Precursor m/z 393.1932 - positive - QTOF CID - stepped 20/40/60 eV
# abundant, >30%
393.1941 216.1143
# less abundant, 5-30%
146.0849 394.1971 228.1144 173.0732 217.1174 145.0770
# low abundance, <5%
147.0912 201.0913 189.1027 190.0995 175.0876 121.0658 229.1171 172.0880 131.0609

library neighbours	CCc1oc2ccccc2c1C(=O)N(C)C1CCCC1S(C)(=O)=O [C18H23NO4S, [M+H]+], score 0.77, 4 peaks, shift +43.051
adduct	[M+H]+
candidate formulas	C22H24N4O3 (+2.8 ppm), C18H30ClFN2O4 (-4.8 ppm), C13H30ClFN4O6 (+5.4 ppm); 87 CHNOPSFCl formulas within 10 ppm
formula	C22H24N4O3
precursor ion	C22H25N4O3+
fragments	228.1144 C13H14N3O+; 216.1143 C12H14N3O+; 173.0732 C10H9N2O+; 146.0849 C9H10N2+; 145.0770 C9H9N2+
smiles	COc1ccc(CN2CCC(NC(=O)c3ccc4nc(C)n(C)c4c3)C2=O)cc1
